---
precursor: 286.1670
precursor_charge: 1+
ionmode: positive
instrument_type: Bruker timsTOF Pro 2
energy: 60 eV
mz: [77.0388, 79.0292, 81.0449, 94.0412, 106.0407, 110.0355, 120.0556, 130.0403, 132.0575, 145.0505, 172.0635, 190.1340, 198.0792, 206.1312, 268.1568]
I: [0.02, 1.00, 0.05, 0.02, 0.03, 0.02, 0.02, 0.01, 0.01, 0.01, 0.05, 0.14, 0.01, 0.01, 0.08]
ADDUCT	[M+H]+
NEUTRAL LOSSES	H2O (water) to 268.1568
FORMULA	C15H19N5O
SMILES	c1(NC(=O)c2cnccn2)cc(C2CCCCCC2)[nH]n1
NAME	N-(5-cycloheptyl-1H-pyrazol-3-yl)pyrazine-2-carboxamide
